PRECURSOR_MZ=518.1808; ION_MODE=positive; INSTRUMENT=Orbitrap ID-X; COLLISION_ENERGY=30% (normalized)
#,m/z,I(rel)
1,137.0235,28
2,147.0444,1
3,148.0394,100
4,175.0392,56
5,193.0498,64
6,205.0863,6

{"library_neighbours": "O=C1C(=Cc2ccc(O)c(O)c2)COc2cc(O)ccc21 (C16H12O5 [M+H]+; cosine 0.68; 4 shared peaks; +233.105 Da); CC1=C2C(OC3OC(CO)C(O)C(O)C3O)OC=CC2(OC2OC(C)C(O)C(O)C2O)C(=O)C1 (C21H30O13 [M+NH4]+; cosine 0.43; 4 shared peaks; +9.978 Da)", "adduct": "[M+H]+", "candidate_formulas": "C29H27NO8 (-0.3 ppm), C20H29FN5O8P (-0.5 ppm), C15H30F3N3O13 (+0.9 ppm), C15H34Cl2FN5O9 (+3.4 ppm); 196 CHNOPSFCl formulas within 5 ppm", "formula": "C29H27NO8", "class": "Benzenoids > Benzene and substituted derivatives > Benzophenones", "smiles": "O=C(O)CCc1cc(C(=O)c2ccc(OC3CCCC3)cc2O)ccc1OCc1ccc2c(=O)[nH]oc2c1"}
